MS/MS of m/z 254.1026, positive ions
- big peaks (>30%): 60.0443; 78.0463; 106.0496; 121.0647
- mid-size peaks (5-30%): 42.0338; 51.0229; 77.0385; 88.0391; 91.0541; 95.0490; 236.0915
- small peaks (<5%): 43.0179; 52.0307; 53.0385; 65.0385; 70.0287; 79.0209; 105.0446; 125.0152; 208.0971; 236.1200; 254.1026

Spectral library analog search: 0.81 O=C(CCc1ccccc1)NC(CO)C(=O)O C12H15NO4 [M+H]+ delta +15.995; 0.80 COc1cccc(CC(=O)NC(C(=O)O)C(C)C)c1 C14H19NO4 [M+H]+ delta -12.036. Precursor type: [M+H]+. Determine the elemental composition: C12H15NO5. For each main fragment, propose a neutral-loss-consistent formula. 121.0647 C8H9O+, 106.0496 C3H8NO3+, 95.0490 C6H7O+, 91.0541 C7H7+, 88.0391 C3H6NO2+, 78.0463 C6H6+, 60.0443 C2H6NO+, 42.0338 C2H4N+. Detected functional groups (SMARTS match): carboxylic acid, amide, alcohol, methoxy, benzene ring. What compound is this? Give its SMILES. COc1ccc(CC(=O)NC(CO)C(=O)O)cc1. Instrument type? Orbitrap ID-X, MSn scans merged into one pseudo-MS2. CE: NCE 15/20/40/60 merged.
